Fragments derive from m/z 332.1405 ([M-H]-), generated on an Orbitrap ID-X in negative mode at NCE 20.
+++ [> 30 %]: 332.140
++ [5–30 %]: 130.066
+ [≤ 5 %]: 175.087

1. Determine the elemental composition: C20H19N3O2
2. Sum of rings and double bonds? 13
3. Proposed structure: CC(C)c1nc2cc(NC(=O)Cc3c[nH]c4ccccc34)ccc2o1
